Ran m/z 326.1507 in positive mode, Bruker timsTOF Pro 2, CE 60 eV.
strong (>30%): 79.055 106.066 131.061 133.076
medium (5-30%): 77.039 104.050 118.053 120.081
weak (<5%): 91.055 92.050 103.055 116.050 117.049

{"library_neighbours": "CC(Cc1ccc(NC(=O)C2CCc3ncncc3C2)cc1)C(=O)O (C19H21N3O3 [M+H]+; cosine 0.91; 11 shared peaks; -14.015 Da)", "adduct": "[M+H]+", "formula": "C18H19N3O3", "fragments": "133.076 C8H9N2+; 131.061 C8H7N2+; 120.081 C8H10N+; 118.053 C7H6N2+; 106.066 C7H8N+; 104.050 C7H6N+; 79.055 C6H7+; 77.039 C6H5+", "diagnostic_ions": "91.055 = benzyl/tropylium; 77.039 = phenyl", "smiles": "CC(C(=O)O)c1cccc(NC(=O)C2CCc3ncncc3C2)c1"}
